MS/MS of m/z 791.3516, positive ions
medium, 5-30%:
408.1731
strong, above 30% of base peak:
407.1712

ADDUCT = [2M+Na]+
NEUTRAL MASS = 384.1798
FORMULA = C20H24N4O4
INSTRUMENT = Bruker timsTOF Pro 2
COLLISION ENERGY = 20 eV
CCS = 268.8
